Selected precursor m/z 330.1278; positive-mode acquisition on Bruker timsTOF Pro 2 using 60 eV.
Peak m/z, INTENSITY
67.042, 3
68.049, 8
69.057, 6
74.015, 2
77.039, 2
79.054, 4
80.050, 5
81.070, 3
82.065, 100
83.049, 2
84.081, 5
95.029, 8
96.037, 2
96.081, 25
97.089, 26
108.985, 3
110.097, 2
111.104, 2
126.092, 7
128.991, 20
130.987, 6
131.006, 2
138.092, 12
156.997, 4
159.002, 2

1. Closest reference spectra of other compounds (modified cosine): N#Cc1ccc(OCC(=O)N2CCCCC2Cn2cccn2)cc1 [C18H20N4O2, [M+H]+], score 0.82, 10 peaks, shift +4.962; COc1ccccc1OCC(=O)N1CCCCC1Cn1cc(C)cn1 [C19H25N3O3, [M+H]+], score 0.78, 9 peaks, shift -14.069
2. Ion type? [M+H]+
3. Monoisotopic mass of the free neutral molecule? 329.1194
4. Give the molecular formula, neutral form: C16H21ClFNO3
5. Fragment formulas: 97.089 C6H11N+; 96.081 C6H10N+; 82.065 C5H8N+
6. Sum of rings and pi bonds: 6
7. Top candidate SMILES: c1cc(OCC(=O)N2CCCCC2COCC)cc(Cl)c1F
8. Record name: 2-(3-chloro-4-fluorophenoxy)-1-[2-(ethoxymethyl)piperidin-1-yl]ethan-1-one
